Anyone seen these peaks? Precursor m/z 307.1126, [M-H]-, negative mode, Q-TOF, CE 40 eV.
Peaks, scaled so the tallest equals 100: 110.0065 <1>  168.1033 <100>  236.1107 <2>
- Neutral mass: 308.1195
- Which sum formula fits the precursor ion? C15H19N2O3S-
- Annotate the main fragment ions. 168.1033 C9H14NO2-
- Formula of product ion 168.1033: C9H14NO2-
- Neutral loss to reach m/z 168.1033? C6H5NOS
- What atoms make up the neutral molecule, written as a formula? C15H20N2O3S
- Double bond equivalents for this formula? 7
- Identify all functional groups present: carboxylic acid, amide, pyrrolidine, thiazole
- Write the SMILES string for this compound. O=C(O)C1CC2CCCCC2N1C(=O)CCc1cscn1
- Common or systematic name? 1-[3-(1,3-thiazol-4-yl)propanoyl]-octahydro-1H-indole-2-carboxylic acid
